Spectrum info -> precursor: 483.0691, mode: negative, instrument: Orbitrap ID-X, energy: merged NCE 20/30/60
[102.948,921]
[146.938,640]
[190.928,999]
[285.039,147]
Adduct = [M+Cl]-
Candidate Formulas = C12H26Cl2N8O2S2 (0.0 ppm), C18H17F5N4O2S (+1.0 ppm), C21H20O11 (-1.9 ppm), C14H25O14P (+3.4 ppm), C27H17N2O3P (+4.5 ppm); 176 CHNOPSFCl formulas within 5 ppm
Formula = C21H20O11
Np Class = Shikimates and Phenylpropanoids; Flavonoids
Smiles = O=c1cc(-c2ccc(O)c(O)c2)oc2cc(OC3OC(CO)C(O)C(O)C3O)cc(O)c12
Name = Cynaroside
Reported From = Cynara cardunculus, Olea europaea, Daucus carota and 391 more
